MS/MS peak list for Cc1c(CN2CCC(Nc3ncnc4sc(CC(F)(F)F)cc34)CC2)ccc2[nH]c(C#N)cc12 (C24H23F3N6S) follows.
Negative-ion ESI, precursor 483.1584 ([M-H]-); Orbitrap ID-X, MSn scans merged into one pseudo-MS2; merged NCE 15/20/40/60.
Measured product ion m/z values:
+++ [>30%] at m/z 295.0823	315.0887	443.1445	463.1511.
++ [5-30%] at m/z 212.0095	232.0156	275.0765	483.1569.
+ [<5%] at m/z 168.0689	192.0035	416.1336	423.1385.
